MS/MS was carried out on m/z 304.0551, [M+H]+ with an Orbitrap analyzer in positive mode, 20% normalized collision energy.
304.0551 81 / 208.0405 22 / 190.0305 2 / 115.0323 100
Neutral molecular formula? C14H10FN3O2S. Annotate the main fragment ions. 115.0323 C4H7N2S+. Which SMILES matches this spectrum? Cc1cnc(NC(=O)c2c[nH]c3c(F)cccc3c2=O)s1.
